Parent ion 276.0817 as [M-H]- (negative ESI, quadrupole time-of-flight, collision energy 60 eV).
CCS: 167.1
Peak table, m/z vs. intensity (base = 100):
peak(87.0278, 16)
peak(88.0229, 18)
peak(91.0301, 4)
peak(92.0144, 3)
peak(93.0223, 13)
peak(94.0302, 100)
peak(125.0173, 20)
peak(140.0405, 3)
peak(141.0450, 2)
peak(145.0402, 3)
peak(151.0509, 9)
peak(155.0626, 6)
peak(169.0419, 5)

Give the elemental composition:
C13H15N3O2S
Best-matching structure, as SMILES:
CCc1nc(CN(C)C(=O)c2cccnc2O)cs1
